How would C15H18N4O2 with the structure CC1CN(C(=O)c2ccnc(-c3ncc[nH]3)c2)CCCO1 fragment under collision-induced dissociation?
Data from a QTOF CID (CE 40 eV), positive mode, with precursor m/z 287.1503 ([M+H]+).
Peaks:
144.056 : 1000 <C8H6N3+> / 190.062 : 142
172.052 : 130 <C9H6N3O+> / 117.045 : 107 <C7H5N2+>
174.104 : 88 / 287.151 : 29 <C15H19N4O2+>
146.072 : 29 <C8H8N3+> / 229.110 : 22 <C12H13N4O+>
